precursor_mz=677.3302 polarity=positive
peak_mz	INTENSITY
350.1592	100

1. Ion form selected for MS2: [2M+Na]+
2. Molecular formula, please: C17H21N5O2
3. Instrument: Bruker timsTOF Pro 2
4. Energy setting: 60 eV
5. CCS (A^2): 257.9
